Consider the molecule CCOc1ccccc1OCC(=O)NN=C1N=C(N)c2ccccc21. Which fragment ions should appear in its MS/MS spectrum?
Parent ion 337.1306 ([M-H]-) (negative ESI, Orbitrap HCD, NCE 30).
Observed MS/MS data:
mz,intensity,formula
41.9980,3,CNO-
71.0245,7,C2H3N2O-
102.0343,19,C7H4N-
108.0210,10,
109.0288,74,C6H5O2-
119.0607,8,C7H7N2-
130.0529,4,C8H6N2-
137.0600,100,C8H9O2-
143.0607,34,C9H7N2-
147.0555,12,C8H7N2O-
158.0590,23,C8H6N4-
159.0667,36,C8H7N4-
199.0615,55,C10H7N4O-
279.1241,4,C16H15N4O-
337.1296,17,C18H17N4O3-
